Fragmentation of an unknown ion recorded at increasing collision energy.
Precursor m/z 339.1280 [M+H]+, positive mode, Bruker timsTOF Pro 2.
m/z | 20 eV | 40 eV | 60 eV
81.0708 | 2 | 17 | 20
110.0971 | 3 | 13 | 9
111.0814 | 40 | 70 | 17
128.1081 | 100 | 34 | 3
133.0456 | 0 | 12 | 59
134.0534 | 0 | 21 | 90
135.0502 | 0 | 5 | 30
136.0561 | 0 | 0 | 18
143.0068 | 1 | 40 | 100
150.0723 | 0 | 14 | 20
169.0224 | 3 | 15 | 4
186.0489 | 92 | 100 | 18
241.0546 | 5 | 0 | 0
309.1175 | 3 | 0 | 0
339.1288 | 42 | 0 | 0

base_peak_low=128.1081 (C7H14NO+); base_peak_high=143.0068 (C7H5ClF+)
Fragments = 186.0489 C9H10ClFN+, 169.0224 C9H7ClF+, 150.0723 C9H9FN+, 143.0068 C7H5ClF+, 136.0561 C8H7FN+, 135.0502 C8H6FN+, 134.0534 C9H7F+, 133.0456 C9H6F+
Formula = C17H20ClFN2O2
Name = 3-[(1R,2S)-2-(2-chloro-6-fluorophenyl)cyclopropyl]-1-{6-oxaspiro[2.5]octan-1-yl}urea
Smiles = O=C(NC1CC1c1c(F)cccc1Cl)NC1CC12CCOCC2
